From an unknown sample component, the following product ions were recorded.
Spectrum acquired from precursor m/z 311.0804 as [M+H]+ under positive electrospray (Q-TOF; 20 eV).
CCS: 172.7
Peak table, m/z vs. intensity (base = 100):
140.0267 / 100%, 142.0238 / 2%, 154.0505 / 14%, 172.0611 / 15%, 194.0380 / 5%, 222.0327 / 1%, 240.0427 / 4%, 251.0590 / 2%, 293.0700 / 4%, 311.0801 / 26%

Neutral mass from [M+H]+: 311.0804 - 1.0073 = 310.0731 Da.
Of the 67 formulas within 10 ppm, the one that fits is C14H15ClN2O4 (+3.5 ppm, RDBE 8).
Fragment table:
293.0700 C14H14ClN2O3+, loss of water (H2O)
194.0380 C10H9ClNO+, loss of C4H7NO3
172.0611 C7H10NO4+, loss of C7H6ClN
154.0505 C7H8NO3+, loss of C7H8ClNO
140.0267 C7H7ClN+, loss of C7H9NO4
The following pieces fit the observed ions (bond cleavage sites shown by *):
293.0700 *C(=O)CCNC(=O)C1CC(=O)N(c2ccc(Cl)cc2)C1
194.0380 *C1CC(=O)N(c2ccc(Cl)cc2)C1
172.0611 *C(=O)CC(*)C(=O)NCCC(=O)O
140.0267 *CN(*)c1ccc(Cl)cc1
Compound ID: 3-{[1-(4-chlorophenyl)-5-oxopyrrolidin-3-yl]formamido}propanoic acid; molecular formula C14H15ClN2O4; SMILES O=C(O)CCNC(=O)C1CC(=O)N(c2ccc(Cl)cc2)C1
